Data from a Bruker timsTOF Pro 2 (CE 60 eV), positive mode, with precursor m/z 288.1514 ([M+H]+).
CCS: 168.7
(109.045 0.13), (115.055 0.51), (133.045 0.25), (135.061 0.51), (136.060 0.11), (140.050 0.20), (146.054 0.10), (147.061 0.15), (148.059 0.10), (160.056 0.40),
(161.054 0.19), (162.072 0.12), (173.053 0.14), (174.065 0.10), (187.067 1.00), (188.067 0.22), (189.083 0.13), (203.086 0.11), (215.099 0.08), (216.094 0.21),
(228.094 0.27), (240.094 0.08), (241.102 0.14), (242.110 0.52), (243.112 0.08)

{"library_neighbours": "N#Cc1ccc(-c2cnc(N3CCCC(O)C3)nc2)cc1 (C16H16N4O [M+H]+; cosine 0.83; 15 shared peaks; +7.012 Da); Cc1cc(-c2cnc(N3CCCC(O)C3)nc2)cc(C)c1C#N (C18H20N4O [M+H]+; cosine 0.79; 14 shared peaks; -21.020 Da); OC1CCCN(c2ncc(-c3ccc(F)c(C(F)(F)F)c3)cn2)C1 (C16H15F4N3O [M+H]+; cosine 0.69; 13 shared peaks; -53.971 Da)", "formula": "C16H18FN3O", "precursor_ion": "C16H19FN3O+", "fragments": "242.110 C14H13FN3+; 228.094 C13H11FN3+; 216.094 C12H11FN3+; 187.067 C11H8FN2+; 173.053 C10H6FN2+", "name": "1-[5-(2-fluoro-3-methylphenyl)pyrimidin-2-yl]piperidin-3-ol", "smiles": "Cc1cccc(-c2cnc(N3CCCC(O)C3)nc2)c1F"}
